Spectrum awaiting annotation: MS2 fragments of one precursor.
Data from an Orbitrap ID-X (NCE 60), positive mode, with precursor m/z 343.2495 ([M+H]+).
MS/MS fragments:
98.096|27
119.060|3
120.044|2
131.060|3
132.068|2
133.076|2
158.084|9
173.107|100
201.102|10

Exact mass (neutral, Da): 342.2420. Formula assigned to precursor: C20H31N4O+. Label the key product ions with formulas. 201.102 C12H13N2O+, 173.107 C11H13N2+, 98.096 C6H12N+. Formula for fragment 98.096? C6H12N+. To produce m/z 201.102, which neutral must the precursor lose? C8H18N2. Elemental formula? C20H30N4O. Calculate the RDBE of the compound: 8. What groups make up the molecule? amide; tertiary amine; benzene ring; piperidine; imidazole. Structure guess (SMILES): CN(C)CC1CCN(C(=O)C(C)(C)Cc2nc3ccccc3[nH]2)CC1.
